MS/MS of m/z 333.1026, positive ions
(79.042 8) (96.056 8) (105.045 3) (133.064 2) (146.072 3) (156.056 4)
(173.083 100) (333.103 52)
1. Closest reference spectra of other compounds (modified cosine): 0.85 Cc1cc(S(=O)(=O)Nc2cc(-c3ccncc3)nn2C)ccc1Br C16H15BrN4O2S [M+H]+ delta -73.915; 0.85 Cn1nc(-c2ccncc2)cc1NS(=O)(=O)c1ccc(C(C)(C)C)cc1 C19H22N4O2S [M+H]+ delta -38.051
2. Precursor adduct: [M+H]+
3. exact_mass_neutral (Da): 332.0943
4. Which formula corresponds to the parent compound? C15H16N4O3S
5. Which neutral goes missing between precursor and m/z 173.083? C6H8O3S
6. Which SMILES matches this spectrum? Cc1cc(S(=O)(=O)Nc2ccnn2Cc2cccnc2)c(C)o1
7. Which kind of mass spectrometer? Bruker timsTOF Pro 2
8. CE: 20/40/60 eV combined
9. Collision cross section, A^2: 175.7
